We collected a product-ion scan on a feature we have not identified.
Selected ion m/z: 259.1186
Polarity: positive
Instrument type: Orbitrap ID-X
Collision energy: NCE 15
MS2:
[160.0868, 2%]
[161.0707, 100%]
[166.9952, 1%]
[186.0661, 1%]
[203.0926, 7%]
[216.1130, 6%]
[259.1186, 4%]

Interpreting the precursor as [M+H]+ gives M = 259.1186 - 1.0073, i.e. 258.1113 Da.
Exam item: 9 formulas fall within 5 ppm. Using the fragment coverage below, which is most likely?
C13H22OS2 +0.5 ppm, 6%
C13H14N4O2 -1.4 ppm, 99%
C8H15ClN8 +2.0 ppm, 92%
C8H14F4N4O +3.7 ppm, 7%
C13H14N4O2 explains m/z 216.1130 as C12H14N3O+, a fragment for which C8H15ClN8 has no subformula.
best_formula=C13H14N4O2 ppm_error=-1.4 rdbe=9
Key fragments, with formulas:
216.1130 C12H14N3O+, loss of isocyanic acid (CHNO)
203.0926 C10H11N4O+, loss of C3H4O
161.0707 C9H9N2O+, loss of C4H6N2O
Substructures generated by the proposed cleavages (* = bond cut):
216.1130 *Cc1cccc(NCc2noc(CC)n2)c1*
161.0707 *CNc1cccc2c1C(=O)NC2
Match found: C13H14N4O2 / CCc1nc(CNc2cccc3c2C(=O)NC3)no1
